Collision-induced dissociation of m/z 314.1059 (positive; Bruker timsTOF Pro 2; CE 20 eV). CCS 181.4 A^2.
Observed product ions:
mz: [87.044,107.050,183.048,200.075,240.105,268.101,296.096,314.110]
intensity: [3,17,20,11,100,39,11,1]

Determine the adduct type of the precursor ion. [M+H]+. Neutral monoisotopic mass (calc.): 313.0984. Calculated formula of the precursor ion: C14H20NO5S+. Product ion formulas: 296.096 C14H18NO4S+, 268.101 C13H18NO3S+, 240.105 C12H18NO2S+, 200.075 C9H14NO2S+, 183.048 C9H11O2S+. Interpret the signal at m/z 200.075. C9H14NO2S+. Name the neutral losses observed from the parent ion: H2O (water) to 296.096; CH2O2 (formic acid (or H2O + CO)) to 268.101. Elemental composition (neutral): C14H19NO5S. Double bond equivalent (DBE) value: 6. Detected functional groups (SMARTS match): carboxylic acid, amide, benzene ring. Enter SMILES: CCS(=O)(=O)c1ccc(CNC(=O)C(C)(C)C(=O)O)cc1.
